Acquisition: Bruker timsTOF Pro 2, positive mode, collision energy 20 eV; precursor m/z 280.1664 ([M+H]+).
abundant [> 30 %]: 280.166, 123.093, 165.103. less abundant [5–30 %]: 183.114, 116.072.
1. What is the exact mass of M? 279.1583
2. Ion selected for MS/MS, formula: C14H22N3O3+
3. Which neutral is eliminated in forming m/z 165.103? C5H9NO2
4. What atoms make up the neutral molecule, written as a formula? C14H21N3O3
5. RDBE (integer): 6
6. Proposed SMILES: C(C(=O)O)N(C(=O)CCc1c(C)nn(C)c1C)C1CC1
